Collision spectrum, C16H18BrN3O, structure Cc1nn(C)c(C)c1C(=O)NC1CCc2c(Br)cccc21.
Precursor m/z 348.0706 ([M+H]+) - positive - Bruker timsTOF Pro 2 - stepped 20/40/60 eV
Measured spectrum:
+++ (> 30 %): 111.092 [C6H11N2+] 116.062 [C9H8+] 137.072 [C7H9N2O+] 154.098 [C7H12N3O+] 348.071 [C16H19BrN3O+]
++ (5–30 %): 70.065 115.055 [C9H7+] 194.981 [C9H8Br+]
+ (≤ 5 %): 109.076 [C6H9N2+] 122.048 [C6H6N2O+]
Ion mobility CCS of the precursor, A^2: 181.6
